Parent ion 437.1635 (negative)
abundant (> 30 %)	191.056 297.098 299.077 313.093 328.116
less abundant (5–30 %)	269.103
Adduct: [M-H]-. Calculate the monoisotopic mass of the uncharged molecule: 438.1703. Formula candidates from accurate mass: C25H27ClN2O3 (-0.6 ppm), C23H23FN4O4 (+1.0 ppm), C19H28F2O9 (+1.5 ppm), C15H33ClFN2O7P (+2.2 ppm); 102 CHNOPSFCl formulas within 5 ppm. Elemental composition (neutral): C23H23FN4O4. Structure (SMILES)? CCOc1cc(C2C(C(=O)OC)=C(C)Nc3ncnn32)ccc1OCc1ccccc1F. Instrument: Orbitrap ID-X. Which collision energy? NCE 30.
